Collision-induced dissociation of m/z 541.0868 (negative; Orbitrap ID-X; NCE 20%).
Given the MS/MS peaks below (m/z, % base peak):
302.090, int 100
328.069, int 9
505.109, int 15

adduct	[M+Cl]-
formula	C24H16F6N4O2
class	Phenylpropanoids and polyketides > Stilbenes
smiles	N#Cc1ccc(CC(=NNC(=O)Nc2ccc(OC(F)(F)F)cc2)c2cccc(C(F)(F)F)c2)cc1
name	Metaflumizone
